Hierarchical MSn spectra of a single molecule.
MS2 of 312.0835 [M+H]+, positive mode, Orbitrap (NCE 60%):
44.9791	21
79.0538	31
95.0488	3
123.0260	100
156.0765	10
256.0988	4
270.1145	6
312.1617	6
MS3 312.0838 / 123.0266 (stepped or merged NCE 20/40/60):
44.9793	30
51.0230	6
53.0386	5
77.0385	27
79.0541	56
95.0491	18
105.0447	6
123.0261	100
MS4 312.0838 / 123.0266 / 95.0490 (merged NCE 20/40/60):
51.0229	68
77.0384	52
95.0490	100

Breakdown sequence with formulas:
C13H18N3O2S2+, minus C6H11N3O2S gives C7H7S+
Elemental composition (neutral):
C13H17N3O2S2
Candidate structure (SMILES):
O=C1NCCN1C(=O)N1CCSC(c2cccs2)CC1
